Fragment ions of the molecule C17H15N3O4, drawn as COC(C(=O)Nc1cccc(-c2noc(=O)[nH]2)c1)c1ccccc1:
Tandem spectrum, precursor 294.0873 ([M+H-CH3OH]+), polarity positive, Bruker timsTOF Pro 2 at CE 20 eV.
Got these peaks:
HIGH at m/z 216.041	294.088.
MID at m/z 172.051	205.077	208.076	222.103	223.086	233.072	250.098	266.093.
LOW at m/z 180.082	195.092.
